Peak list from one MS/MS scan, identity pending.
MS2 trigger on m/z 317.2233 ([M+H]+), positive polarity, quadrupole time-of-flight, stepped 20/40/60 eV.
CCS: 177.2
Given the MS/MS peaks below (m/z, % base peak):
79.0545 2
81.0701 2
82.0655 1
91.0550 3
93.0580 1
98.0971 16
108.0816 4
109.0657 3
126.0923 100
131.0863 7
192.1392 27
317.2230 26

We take [M+H]+, so the intact neutral weighs 317.2233 - 1.0073 = 316.2160 Da.
Formula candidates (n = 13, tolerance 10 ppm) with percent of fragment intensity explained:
C16H29FN2O3 -0.6 ppm, 78%
C12H28N8S +0.8 ppm, 34%
C19H28N2O2 +3.0 ppm, 100%
C16H32N2O2S -7.7 ppm, 78%
C12H25FN8O +7.9 ppm, 96%
Assigned: C19H28N2O2; ppm error +3.0; rings + double bonds 7.
Annotated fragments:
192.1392 C12H18NO+, loss of C7H11NO
131.0863 C10H11+, loss of C9H18N2O2
126.0923 C7H12NO+, loss of C12H17NO
108.0816 C7H10N+, loss of C12H19NO2
98.0971 C6H12N+, loss of C13H17NO2
91.0550 C7H7+, loss of C12H22N2O2; benzyl/tropylium
Explained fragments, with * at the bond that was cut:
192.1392 *N1CCOC(CCc2ccccc2)C1
131.0863 *CC(*)CCc1ccccc1
126.0923 *C(=O)C1CCCNCC1
98.0971 *C1CCCNCC1
Identified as 4-[2-(2-phenylethyl)morpholine-4-carbonyl]azepane (C19H28N2O2); SMILES: O=C(C1CCCNCC1)N1CCOC(CCc2ccccc2)C1
